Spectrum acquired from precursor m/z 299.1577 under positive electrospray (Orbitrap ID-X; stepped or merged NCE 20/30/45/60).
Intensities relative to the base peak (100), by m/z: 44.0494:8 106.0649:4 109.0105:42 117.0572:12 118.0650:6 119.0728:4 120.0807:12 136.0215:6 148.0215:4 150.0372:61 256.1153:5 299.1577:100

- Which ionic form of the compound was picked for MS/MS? [M+H]+
- PRECURSOR_FORMULA: C18H23N2S+
- Fragment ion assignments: 150.0372 C8H8NS+; 120.0807 C8H10N+; 109.0105 C6H5S+
- Which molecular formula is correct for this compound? C18H22N2S
- Inferred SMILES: Cc1ccc(Sc2ccccc2N2CCNCC2)c(C)c1
- Compound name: Vortioxetine
